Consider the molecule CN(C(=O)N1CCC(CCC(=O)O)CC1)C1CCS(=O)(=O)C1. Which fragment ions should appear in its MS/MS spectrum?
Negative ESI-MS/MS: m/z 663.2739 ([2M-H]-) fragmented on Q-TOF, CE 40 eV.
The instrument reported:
156.1017 114
213.1253 175
331.1333 999
